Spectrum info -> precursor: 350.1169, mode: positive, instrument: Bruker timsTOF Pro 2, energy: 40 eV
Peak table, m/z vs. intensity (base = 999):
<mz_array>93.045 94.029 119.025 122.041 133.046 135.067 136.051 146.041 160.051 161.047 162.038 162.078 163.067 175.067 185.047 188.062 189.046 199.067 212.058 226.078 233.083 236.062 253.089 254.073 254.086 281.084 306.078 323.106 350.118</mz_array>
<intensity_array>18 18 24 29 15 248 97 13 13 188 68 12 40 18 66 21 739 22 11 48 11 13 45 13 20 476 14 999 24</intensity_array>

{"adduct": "[M+H]+", "precursor_ion": "C17H13FN7O+", "formula": "C17H12FN7O", "groups": "amide, benzene ring, pyridine, pyrazole, aryl fluoride", "smiles": "O=C(Nc1ccc(-n2cncn2)nc1)c1cnn(-c2ccccc2F)c1"}
